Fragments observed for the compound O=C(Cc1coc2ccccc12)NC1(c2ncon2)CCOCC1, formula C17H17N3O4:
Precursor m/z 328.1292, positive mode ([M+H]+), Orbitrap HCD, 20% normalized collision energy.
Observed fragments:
{153.0659, 100; 170.0926, 63; 123.0553, 38; 176.0708, 38; 131.0492, 35; 100.0757, 10; 328.1295, 9; 141.0659, 8; 159.0441, 8; 125.0709, 5; 140.1435, 5}
